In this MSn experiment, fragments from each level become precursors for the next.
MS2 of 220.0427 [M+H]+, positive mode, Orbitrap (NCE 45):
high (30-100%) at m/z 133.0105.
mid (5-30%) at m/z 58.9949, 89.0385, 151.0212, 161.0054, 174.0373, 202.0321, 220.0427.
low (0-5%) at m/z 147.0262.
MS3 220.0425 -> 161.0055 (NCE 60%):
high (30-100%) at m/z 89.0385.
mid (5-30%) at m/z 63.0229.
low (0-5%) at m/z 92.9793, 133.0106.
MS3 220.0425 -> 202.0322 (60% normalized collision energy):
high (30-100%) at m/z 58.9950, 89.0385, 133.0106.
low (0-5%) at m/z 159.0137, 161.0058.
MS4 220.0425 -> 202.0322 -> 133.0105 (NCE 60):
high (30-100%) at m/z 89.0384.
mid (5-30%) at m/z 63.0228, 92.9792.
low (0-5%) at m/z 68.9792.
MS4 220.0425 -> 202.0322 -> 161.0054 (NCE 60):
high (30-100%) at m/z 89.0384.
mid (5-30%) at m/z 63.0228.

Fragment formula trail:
C11H10NO2S+ -(C2H5NO)-> C9H5OS+
C11H10NO2S+ -(H2O)-> C11H8NOS+ -(C2H3N)-> C9H5OS+
Best-fit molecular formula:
C11H9NO2S
Report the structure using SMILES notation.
Cc1nc(C(=O)O)c(-c2ccccc2)s1
